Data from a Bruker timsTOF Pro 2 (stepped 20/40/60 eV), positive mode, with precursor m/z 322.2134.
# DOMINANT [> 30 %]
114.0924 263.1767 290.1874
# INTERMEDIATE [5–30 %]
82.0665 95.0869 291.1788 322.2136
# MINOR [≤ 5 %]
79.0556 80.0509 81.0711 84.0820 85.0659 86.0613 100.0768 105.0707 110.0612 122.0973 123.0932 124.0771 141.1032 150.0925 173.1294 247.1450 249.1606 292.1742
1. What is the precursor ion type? [M+H]+
2. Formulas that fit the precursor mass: C17H27N3O3 (+2.7 ppm), C15H24FN7 (-5.0 ppm), C12H28ClN7O (+5.4 ppm), C22H27NO (-9.8 ppm); 15 CHNOPSFCl formulas within 10 ppm
3. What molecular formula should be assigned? C17H27N3O3
4. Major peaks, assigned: 290.1874 C16H24N3O2+, 263.1767 C15H23N2O2+, 114.0924 C6H12NO+, 95.0869 C7H11+, 82.0665 C5H8N+
5. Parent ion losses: CH4O (methanol) to 290.1874
6. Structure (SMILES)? CNC(=O)C1(COC)CCCN1C(=O)CC1(C#N)CCCCC1
